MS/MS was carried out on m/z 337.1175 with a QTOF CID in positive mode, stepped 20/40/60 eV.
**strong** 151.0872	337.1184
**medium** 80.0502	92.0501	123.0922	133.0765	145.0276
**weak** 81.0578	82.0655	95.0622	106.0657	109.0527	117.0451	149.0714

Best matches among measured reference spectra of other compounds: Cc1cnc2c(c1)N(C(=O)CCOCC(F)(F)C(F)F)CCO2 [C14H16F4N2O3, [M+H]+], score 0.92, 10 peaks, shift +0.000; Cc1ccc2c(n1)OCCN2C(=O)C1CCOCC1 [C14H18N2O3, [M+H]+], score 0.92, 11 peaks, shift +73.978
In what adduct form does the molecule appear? [M+H]+
Possible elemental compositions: C14H16F4N2O3 (+1.5 ppm), C17H18F2N2OS (-1.7 ppm), C12H13F5N6 (-5.8 ppm), C15H23F2O2PS (-6.6 ppm), C10H21N6O3PS (-9.3 ppm); 81 CHNOPSFCl formulas within 10 ppm
Molecular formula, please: C14H16F4N2O3
Annotate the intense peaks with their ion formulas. 145.0276 C4H5F4O+; 133.0765 C8H9N2+; 123.0922 C7H11N2+; 106.0657 C7H8N+; 81.0578 C5H7N+
Putative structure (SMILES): Cc1ccc2c(n1)OCCN2C(=O)CCOCC(F)(F)C(F)F
